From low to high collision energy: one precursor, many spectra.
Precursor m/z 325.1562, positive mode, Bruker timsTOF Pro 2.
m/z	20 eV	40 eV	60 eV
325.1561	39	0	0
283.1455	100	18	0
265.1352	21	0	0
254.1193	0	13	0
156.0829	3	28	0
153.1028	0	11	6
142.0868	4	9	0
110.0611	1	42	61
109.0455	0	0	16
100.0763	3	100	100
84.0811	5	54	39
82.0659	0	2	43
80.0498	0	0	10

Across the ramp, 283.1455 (C14H20FN2O3+) is the base peak at the low end and 100.0763 (C5H10NO+) at the high end.
Precursor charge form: [M+H]+. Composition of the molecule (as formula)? C16H21FN2O4. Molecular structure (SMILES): c1ccc(F)cc1OCCNC(=O)C1(O)CCCN(C(C)=O)C1.
